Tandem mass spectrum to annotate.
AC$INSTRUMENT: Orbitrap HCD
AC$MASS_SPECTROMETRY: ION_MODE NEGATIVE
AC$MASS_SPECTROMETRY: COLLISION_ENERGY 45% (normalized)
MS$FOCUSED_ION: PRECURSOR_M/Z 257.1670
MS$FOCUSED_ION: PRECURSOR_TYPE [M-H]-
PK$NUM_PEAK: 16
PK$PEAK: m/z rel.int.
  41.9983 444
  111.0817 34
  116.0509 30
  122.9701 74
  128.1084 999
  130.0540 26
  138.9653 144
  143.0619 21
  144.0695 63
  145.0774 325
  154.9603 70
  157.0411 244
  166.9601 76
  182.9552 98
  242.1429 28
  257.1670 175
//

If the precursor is [M-H]-, then M = 257.1670 + 1.0073 = 258.1743 Da.
Considering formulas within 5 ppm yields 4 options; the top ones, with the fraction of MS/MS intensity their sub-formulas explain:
C13H23FN2O2 -0.3 ppm, 55%
C14H27O2P -2.3 ppm, 1%
C15H27ClO -3.0 ppm, 1%
C16H22N2O +4.1 ppm, 83%
Result: C16H22N2O explains the most MS/MS signal at +4.1 ppm, RDBE 7.
MS2 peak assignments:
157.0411 C9H5N2O-, loss of C7H16
145.0774 C9H9N2-, loss of C7H12O
144.0695 C9H8N2-, loss of C7H13O
128.1084 C7H14NO-, loss of C9H7N
41.9983 CNO-, loss of C15H21N; cyanate
Which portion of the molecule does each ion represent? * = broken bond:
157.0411 *C(=O)Nc1c(*)[nH]c2ccccc12
145.0774 *Nc1c(C)[nH]c2ccccc12
144.0695 *Nc1c(C)[nH]c2ccccc12
128.1084 *NC(=O)CCC(C)(C)C
Correct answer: Cc1[nH]c2ccccc2c1NC(=O)CCC(C)(C)C with formula C16H22N2O
